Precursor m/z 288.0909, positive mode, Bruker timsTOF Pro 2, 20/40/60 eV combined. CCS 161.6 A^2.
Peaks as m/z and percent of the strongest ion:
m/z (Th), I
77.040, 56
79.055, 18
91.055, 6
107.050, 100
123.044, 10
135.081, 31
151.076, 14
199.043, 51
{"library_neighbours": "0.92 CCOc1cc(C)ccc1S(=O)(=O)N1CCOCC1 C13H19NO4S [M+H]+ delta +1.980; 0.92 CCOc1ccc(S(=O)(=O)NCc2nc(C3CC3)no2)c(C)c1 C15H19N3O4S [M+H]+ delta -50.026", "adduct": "[M+H]+", "candidate_formulas": "C12H17NO5S (+3.1 ppm), C8H17NO10 (-5.7 ppm), C11H18N3O2PS (-7.4 ppm), C13H18FNOS2 (+7.8 ppm), C12H18ClN3OS (-8.0 ppm); 33 CHNOPSFCl formulas within 10 ppm", "formula": "C12H17NO5S", "groups": "carboxylic acid, sulfonamide, benzene ring", "smiles": "CCOc1ccc(S(=O)(=O)N(C)CC(=O)O)c(C)c1"}
